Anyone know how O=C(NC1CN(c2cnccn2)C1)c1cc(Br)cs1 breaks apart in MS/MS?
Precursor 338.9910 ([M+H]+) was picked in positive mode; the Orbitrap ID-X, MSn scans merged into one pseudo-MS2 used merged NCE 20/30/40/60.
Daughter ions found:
Ion m/z   rel_int   label
134.0712  100       C7H8N3+
338.9909  43        C12H12BrN4OS+
188.9004  30        C5H2BrOS+
107.0603  26        C6H7N2+
174.9866  25
81.9871   20        C4H2S+
95.0602   17
53.0385   13
96.0681   12
80.0494   11
108.0555  11        C5H6N3+
52.0182   8         C3H2N+
